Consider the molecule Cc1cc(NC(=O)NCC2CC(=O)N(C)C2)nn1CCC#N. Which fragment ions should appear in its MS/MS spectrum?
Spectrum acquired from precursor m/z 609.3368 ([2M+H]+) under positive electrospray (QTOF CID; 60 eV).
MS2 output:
Product m/z: 85.087,98.072,129.102,151.098,155.083,177.078
intensity: 4,19,34,100,4,35
label: C5H11N+,C4H8N3+,C6H13N2O+,C7H11N4+,C7H11N2O2+,C8H9N4O+
Collision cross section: 243.4
